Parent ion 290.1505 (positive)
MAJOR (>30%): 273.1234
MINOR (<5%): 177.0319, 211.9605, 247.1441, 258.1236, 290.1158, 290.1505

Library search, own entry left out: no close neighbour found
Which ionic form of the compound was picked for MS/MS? [M+H]+
Which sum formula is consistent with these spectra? C15H19N3O3
Precursor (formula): C15H20N3O3+
Assigned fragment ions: 273.1234 C15H17N2O3+
Annotated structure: N1(CC(C)C)CC(=O)N(c2cc(C(N)=O)ccc2C)C1=O
Instrument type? Orbitrap ID-X
Collision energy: NCE 20%
